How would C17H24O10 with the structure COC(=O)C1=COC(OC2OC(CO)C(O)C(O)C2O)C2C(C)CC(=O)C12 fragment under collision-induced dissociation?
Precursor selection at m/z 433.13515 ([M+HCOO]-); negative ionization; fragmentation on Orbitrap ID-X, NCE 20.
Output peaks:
(225.07597 : 100.0), (44.99775 : 63.4), (101.02400 : 22.1), (179.05551 : 13.4), (89.02395 : 12.5), (119.03455 : 5.7), (433.13351 : 3.1), (71.01342 : 2.7), (113.02399 : 2.7), (161.04513 : 2.7), (59.01341 : 2.5)
